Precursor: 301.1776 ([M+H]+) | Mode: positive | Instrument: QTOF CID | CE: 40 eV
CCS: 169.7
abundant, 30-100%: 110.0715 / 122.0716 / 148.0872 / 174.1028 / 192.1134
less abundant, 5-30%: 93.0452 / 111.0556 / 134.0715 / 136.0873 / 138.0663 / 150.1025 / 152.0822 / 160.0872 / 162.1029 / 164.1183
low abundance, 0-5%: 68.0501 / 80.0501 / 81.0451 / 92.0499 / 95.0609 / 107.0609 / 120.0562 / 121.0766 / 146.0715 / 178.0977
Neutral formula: C15H20N6O. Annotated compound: N-{[(2R,5S)-5-(3-cyclopropyl-1H-1,2,4-triazol-5-yl)oxolan-2-yl]methyl}-4-methylpyrimidin-2-amine. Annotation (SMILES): c1(NCC2CCC(c3nc(C4CC4)n[nH]3)O2)nccc(C)n1.
